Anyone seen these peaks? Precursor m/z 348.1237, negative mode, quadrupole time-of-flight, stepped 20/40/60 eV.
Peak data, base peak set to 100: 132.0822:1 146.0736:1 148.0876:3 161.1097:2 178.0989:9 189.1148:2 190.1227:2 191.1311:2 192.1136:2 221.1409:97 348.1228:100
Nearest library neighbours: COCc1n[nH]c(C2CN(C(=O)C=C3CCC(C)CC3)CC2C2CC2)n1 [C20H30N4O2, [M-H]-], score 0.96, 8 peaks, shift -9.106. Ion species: [M-H]-. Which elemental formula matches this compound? C16H20ClN5O2. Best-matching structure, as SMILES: COCc1n[nH]c(C2CN(C(=O)c3cc(Cl)c[nH]3)CC2C2CC2)n1.
